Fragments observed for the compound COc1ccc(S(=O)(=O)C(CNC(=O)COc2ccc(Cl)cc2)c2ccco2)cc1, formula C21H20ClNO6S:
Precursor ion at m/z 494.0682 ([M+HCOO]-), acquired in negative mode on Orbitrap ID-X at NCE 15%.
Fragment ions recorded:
44.9976	8
171.0111	24
184.0159	100
251.0370	19
448.0617	6	C21H19ClNO6S-
